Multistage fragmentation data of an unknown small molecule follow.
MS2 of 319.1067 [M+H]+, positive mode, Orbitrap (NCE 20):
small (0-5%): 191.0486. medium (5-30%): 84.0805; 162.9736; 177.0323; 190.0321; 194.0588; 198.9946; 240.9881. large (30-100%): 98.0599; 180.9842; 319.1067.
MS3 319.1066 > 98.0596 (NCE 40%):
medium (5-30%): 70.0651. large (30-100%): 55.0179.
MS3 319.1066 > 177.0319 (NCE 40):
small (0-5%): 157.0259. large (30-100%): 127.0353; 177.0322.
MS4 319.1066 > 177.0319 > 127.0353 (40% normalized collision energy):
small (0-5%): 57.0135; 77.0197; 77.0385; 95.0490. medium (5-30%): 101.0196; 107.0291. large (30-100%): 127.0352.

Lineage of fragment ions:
C14H15F4N2O2+ -(C9H7F4NO)-> C5H8NO+
C14H15F4N2O2+ -(C6H10N2O2)-> C8H5F4+ -(CF2)-> C7H5F2+
{"formula": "C14H14F4N2O2", "smiles": "O=C1CCCC(C(=O)NCc2ccc(F)cc2C(F)(F)F)N1"}
